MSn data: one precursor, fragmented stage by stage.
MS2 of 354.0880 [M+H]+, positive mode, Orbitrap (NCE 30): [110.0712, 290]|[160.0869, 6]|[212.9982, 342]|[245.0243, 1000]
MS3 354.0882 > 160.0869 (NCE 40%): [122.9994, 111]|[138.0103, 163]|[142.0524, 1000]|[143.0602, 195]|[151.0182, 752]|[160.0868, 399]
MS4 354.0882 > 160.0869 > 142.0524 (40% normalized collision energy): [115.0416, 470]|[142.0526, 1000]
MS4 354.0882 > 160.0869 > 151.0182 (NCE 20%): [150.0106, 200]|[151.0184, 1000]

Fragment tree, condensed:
C15H18Cl2N5O+ -(C6H8Cl2N2O)-> C9H10N3+ -(H4N)-> C9H6N2+
Question: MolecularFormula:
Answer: C15H17Cl2N5O
Question: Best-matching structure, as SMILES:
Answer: C1(c2nnc3n2CCC3)CC(OC)CN1c1ncc(Cl)cc1Cl
